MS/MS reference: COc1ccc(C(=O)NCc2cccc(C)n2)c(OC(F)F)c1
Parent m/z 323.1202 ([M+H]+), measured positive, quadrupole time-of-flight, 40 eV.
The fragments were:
strong (>30%): 153.035 [C8H6FO2+] 201.036 [C9H7F2O3+]
medium (5-30%): 95.029 106.065 [C7H8N+] 110.016
weak (<5%): 77.038 [C6H5+] 97.045 125.040 [C7H6FO+] 151.039 [C8H7O3+]
CCS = 171.7
